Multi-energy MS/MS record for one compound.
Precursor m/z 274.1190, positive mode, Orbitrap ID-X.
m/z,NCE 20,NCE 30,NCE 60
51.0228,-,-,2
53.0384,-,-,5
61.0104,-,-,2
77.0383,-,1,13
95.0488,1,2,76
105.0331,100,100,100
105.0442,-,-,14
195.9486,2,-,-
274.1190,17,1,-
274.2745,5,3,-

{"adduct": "[M+H]+", "fragments": "105.0442 C6H5N2+, 105.0331 C7H5O+, 95.0488 C6H7O+, 77.0383 C6H5+", "formula": "C14H15N3O3", "smiles": "O=C(c1ccccc1)N1CCC(c2n[nH]c(=O)o2)CC1"}
